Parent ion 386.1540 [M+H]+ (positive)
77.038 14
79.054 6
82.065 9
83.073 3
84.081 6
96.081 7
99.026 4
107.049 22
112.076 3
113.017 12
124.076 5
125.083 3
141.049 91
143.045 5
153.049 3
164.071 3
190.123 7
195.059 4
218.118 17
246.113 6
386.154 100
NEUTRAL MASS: 385.1460
FORMULA: C20H23N3O3S
PRECURSOR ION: C20H24N3O3S+
SMILES: O=C(Nc1nc(C2CC2)cs1)C1CCN(C(=O)COc2ccccc2)CC1
INSTRUMENT: Bruker timsTOF Pro 2
COLLISION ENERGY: stepped 20/40/60 eV
CCS: 182.9
